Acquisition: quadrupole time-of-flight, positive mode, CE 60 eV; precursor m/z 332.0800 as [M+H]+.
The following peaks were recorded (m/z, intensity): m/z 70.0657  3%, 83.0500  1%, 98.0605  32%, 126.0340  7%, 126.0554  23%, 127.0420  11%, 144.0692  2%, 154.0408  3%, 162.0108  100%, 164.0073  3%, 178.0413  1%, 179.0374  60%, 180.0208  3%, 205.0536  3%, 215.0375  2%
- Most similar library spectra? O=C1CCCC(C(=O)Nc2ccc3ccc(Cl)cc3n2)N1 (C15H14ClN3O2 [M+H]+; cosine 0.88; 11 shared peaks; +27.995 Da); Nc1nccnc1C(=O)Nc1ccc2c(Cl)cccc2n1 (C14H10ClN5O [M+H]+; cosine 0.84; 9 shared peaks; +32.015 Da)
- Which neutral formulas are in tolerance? C16H14ClN3O3 (+1.1 ppm), C10H15F2NO9 (+3.7 ppm), C13H13F3N3O2P (+9.0 ppm); 74 CHNOPSFCl formulas within 10 ppm
- Formula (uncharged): C16H14ClN3O3
- Main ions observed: 179.0374 C9H8ClN2+; 162.0108 C9H5ClN+; 127.0420 C9H5N+; 126.0554 C6H8NO2+; 126.0340 C9H4N+; 98.0605 C5H8NO+
- Diagnostic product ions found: 70.0657 = pyrrolinium (proline/pyrrolidine immonium)
- Tentative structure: CC(C(=O)Nc1cc(Cl)c2ccccc2n1)N1C(=O)CCC1=O
